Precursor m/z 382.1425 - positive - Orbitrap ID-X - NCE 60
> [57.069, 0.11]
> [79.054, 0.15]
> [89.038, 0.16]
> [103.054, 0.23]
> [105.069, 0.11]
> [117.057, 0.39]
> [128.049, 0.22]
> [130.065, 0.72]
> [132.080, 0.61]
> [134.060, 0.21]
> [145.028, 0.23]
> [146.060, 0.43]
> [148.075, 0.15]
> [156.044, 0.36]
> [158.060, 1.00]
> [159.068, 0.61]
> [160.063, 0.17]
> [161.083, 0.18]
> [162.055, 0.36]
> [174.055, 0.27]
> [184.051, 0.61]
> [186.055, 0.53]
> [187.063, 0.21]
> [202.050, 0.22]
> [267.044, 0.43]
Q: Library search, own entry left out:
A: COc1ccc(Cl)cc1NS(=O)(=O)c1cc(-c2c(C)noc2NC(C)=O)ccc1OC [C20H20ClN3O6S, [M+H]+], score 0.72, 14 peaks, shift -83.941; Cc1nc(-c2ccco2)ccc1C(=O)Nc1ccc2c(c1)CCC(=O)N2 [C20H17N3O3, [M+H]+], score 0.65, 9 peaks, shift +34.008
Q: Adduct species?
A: [M+H]+
Q: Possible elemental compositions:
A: C12H24ClN7O3S (+0.6 ppm), C17H23N3O5S (-1.6 ppm), C16H29FNO2PS2 (-2.4 ppm); 56 CHNOPSFCl formulas within 5 ppm
Q: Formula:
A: C17H23N3O5S
Q: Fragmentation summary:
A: 186.055 C11H8NO2+; 159.068 C10H9NO+; 158.060 C10H8NO+
Q: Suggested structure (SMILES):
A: COc1ccc(-c2c(C)noc2NC(C)=O)cc1S(=O)(=O)NC(C)(C)C
Q: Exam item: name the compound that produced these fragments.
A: N-{4-[3-(TERT-BUTYLSULFAMOYL)-4-METHOXYPHENYL]-3-METHYL-1,2-OXAZOL-5-YL}ACETAMIDE
